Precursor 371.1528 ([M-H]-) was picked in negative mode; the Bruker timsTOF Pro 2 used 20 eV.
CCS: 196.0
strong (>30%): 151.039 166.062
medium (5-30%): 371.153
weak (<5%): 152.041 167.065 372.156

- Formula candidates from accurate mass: C19H21FN4O3 (+0.8 ppm), C15H20N10S (+2.1 ppm), C16H25ClF4N2O (+2.5 ppm), C16H22F6N2O (-9.6 ppm); 82 CHNOPSFCl formulas within 10 ppm
- Which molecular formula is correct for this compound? C19H21FN4O3
- What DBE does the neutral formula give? 11
- SMILES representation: COc1ncc(NC(=O)N2CCCC2Cc2cccc(F)c2)cc1C(N)=O
